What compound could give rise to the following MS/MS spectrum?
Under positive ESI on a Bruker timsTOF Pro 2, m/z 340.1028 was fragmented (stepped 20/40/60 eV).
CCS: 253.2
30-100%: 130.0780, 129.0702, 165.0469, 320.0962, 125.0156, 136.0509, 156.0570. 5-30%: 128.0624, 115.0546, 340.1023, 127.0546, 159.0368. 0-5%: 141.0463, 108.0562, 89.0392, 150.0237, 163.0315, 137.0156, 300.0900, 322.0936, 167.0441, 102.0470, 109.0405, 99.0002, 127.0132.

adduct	[M+H]+
formula	C16H16ClF2N3O
smiles	C(F)(F)c1nn(C)cc1C(=O)NC1CC(c2ccccc2Cl)C1
